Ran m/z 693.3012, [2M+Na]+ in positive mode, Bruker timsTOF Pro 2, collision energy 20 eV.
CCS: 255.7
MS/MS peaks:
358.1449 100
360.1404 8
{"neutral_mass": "335.1555", "formula": "C18H25NO3S", "precursor_ion": "C36H50N2NaO6S2+"}
